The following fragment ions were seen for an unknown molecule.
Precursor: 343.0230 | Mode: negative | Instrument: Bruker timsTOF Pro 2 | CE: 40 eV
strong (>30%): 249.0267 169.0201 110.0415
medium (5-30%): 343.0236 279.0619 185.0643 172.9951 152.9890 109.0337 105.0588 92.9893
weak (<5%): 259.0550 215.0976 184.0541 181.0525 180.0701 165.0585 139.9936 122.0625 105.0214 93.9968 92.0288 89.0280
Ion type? [M-H]-. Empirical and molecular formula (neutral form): C13H13FN2O4S2. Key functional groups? aniline nitrogen, sulfonamide, benzene ring, aryl fluoride. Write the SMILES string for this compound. CNS(=O)(=O)c1cccc(S(=O)(=O)Nc2ccccc2F)c1.
